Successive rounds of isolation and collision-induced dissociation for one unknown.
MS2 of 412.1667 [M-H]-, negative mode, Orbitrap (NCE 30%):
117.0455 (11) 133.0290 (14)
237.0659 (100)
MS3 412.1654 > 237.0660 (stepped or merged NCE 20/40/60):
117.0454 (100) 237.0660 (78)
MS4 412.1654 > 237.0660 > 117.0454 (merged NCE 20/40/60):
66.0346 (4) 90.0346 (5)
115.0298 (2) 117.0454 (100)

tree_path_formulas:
C25H22N3O3- -(C11H13NO)-> C14H9N2O2- -(C7H4O2)-> C7H5N2-
{"formula": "C25H23N3O3", "smiles": "CCc1cccc(C)c1NC(=O)COc1ccccc1C(=O)Nc1ccc(C#N)cc1"}
